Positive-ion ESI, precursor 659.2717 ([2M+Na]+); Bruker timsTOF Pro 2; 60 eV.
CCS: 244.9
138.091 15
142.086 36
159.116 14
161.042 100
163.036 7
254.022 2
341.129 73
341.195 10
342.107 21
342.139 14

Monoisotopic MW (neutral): 318.1402. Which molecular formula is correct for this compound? C17H22N2O2S. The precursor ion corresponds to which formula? C34H44N4NaO4S2+. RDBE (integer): 8. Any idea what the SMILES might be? CC(NC(=O)N1CCCC(CO)C1)c1csc2ccccc12.
